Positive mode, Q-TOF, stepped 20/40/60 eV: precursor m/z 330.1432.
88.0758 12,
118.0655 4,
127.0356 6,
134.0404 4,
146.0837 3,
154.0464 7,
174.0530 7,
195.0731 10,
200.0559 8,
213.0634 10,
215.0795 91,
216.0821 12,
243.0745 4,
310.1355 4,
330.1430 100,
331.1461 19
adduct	[M+H]+
formula	C15H18F3N3O2
smiles	Cc1nc2c(c(C(F)(F)F)n1)CC(C(=O)N1CCOCC1)CC2
